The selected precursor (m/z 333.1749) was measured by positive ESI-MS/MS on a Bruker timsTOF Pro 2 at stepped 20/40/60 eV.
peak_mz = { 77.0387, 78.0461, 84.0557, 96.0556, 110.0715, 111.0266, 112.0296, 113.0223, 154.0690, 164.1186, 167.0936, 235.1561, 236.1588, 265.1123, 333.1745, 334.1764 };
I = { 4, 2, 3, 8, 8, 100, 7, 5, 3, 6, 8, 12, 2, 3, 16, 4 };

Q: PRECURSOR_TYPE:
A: [M+H]+
Q: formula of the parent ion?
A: C17H25N4OS+
Q: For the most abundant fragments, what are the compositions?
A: 235.1561 C12H19N4O+; 167.0936 C7H11N4O+; 164.1186 C9H14N3+; 111.0266 C6H7S+; 110.0715 C5H8N3+; 96.0556 C4H6N3+
Q: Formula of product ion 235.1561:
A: C12H19N4O+
Q: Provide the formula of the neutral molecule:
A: C17H24N4OS
Q: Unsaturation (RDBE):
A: 8
Q: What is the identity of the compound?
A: N-(1-cyclopentyl-1H-pyrazol-5-yl)-2-{methyl[(3-methylthiophen-2-yl)methyl]amino}acetamide
Q: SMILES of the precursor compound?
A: Cc1ccsc1CN(C)CC(=O)Nc1ccnn1C1CCCC1
